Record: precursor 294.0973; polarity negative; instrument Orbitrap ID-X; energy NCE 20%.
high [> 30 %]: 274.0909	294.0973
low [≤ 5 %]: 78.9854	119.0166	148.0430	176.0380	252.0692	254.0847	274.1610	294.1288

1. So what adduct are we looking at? [M-H]-
2. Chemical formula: C12H19F2NO3S
3. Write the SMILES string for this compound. CS(=O)(=O)C1(CNC(=O)C2CCCC(F)(F)C2)CC1
